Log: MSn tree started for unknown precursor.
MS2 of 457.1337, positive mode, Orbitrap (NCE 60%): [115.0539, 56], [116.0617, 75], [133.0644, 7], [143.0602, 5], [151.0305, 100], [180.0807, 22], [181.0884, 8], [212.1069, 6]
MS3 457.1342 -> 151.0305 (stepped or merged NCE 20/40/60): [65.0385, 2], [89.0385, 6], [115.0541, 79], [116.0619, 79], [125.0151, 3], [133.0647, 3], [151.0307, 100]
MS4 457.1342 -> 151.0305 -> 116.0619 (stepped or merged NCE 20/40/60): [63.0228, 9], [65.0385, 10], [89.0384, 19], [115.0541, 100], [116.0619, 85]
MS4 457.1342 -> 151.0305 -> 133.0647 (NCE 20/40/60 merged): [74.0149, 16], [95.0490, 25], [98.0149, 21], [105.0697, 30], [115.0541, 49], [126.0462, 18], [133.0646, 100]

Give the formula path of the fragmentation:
C24H26ClN2O3S+ -(C15H18N2O3S)-> C9H8Cl+ -(Cl)-> C9H8+
- Adduct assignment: [M+H]+
- Suggest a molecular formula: C24H25ClN2O3S
- Structure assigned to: kn-92
- Give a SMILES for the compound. COc1ccc(S(=O)(=O)Nc2ccccc2CN(C)CC=Cc2ccc(Cl)cc2)cc1
